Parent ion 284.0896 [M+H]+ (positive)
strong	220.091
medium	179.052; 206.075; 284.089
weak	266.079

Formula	C12H17N3OS2
Fragments	220.091 C11H14N3S+; 206.075 C10H12N3S+
Smiles	Cc1nc(NCC(C)S(C)=O)c2c(C)csc2n1
Name	N-(2-methanesulfinylpropyl)-2,5-dimethylthieno[2,3-d]pyrimidin-4-amine
Instrument	Bruker timsTOF Pro 2
Collision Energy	20 eV
Ccs	162.7
